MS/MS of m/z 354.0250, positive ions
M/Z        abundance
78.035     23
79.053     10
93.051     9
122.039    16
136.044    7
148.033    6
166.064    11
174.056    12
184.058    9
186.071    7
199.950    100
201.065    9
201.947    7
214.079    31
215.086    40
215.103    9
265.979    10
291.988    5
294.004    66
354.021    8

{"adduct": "[M+H]+", "formula": "C14H13BrFN3O2", "smiles": "COC(=O)C1CCn2c(nnc2-c2cc(F)ccc2Br)C1", "instrument": "Bruker timsTOF Pro 2", "collision_energy": "60 eV", "ccs": "166.0"}
